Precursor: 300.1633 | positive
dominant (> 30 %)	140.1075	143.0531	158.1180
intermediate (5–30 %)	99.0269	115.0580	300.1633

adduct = [M+H]+
candidate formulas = C13H19F2N5O (+0.9 ppm), C15H25NO3S (+1.7 ppm), C12H24ClF2N3O (-5.3 ppm), C14H28Cl2FN (-7.6 ppm), C13H24F3NOS (+9.9 ppm); 20 CHNOPSFCl formulas within 10 ppm
formula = C15H25NO3S
groups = carboxylic acid; amide; thioether; piperidine
smiles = O=C(O)CCC1CCCCN1C(=O)CC1CCSCC1
instrument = Bruker timsTOF Pro 2
collision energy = 20 eV
ccs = 173.0
